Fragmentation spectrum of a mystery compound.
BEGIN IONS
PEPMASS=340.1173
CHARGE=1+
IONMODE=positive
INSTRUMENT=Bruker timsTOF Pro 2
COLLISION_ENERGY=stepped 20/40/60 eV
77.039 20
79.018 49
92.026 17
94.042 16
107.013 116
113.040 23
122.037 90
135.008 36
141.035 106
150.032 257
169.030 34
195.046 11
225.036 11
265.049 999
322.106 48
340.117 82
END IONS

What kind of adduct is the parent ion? [M+H]+. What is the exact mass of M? 339.1094. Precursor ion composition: C14H18F4NO4+. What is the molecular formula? C14H17F4NO4. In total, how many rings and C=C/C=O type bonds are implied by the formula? 5. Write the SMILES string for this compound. O(C)c1ccc(OCC(F)(F)C(F)F)c(C(=O)NCC(C)O)c1.
